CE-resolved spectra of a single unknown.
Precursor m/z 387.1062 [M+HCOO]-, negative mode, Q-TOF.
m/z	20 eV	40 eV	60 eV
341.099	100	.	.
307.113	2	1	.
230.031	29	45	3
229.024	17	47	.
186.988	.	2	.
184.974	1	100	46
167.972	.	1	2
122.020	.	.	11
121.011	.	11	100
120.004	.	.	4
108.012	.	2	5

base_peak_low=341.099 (C15H21N2O3S2-); base_peak_high=121.011 (C7H5S-)
Empirical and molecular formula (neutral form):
C15H22N2O3S2
Structure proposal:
CN(C)S(=O)(=O)c1cccc(CSC(C)C(=O)NC2CC2)c1
